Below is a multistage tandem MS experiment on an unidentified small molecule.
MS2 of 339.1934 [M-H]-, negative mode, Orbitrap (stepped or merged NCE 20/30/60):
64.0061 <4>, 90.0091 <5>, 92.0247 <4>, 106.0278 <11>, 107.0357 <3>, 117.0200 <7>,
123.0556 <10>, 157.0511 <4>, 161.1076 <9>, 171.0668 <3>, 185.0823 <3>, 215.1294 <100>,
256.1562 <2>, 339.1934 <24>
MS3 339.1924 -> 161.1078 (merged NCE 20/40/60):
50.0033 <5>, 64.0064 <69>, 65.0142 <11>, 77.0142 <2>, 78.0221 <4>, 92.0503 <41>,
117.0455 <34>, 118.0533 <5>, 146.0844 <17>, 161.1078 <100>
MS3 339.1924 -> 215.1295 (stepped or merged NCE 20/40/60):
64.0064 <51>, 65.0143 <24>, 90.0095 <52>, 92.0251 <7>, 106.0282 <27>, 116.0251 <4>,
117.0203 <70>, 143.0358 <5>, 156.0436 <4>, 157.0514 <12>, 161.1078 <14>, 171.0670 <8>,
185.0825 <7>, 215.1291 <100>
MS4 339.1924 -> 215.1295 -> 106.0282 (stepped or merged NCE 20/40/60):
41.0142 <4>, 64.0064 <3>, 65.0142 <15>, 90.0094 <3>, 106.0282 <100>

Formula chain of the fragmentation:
C18H23N6O- -(C6H8N2O)-> C12H15N4- -(C8H13)-> C4H2N4-
1. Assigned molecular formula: C18H24N6O
2. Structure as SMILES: CCCC(CCC)C(=O)Nc1c(C#N)cnn1-c1nc(C)cc(C)n1
